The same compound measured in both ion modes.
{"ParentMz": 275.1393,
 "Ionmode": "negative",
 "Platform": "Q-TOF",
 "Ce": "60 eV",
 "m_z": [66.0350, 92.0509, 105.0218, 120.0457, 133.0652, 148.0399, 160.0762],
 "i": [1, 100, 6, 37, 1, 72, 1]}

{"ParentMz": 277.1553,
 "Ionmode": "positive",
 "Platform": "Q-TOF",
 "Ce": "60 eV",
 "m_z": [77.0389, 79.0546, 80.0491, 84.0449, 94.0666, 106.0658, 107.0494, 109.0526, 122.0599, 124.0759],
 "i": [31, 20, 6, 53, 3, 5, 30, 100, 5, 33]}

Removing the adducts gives 276.1466 from 275.1393 as [M-H]-, 276.1480 from 277.1553 as [M+H]+.
- Assigned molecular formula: C15H20N2O3
- What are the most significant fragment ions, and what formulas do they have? from the [M-H]- precursor, 148.0399 C8H6NO2-; 120.0457 C7H6NO-; 92.0509 C6H6N-
- What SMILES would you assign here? C(=O)(Nc1ccc(OC(C)C)c(C)c1)C1CCC(=O)N1
